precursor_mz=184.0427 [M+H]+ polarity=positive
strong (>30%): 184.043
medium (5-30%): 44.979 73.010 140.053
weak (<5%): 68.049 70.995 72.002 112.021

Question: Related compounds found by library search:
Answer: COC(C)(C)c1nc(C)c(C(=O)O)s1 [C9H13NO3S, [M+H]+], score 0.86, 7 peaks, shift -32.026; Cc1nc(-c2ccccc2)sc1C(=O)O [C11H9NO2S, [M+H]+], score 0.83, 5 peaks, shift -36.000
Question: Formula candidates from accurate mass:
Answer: C8H9NO2S (+0.1 ppm), C6H3F2N5 (-1.2 ppm)
Question: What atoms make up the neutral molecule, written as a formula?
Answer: C8H9NO2S
Question: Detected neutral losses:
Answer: CO2 (carbon dioxide) to 140.053
Question: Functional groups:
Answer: carboxylic acid; thiazole
Question: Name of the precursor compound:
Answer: 2-cyclopropyl-4-methyl-1,3-thiazole-5-carboxylic acid
Question: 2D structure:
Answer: Cc1nc(C2CC2)sc1C(=O)O
Question: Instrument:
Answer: Orbitrap ID-X
Question: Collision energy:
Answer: stepped or merged NCE 20/45/60
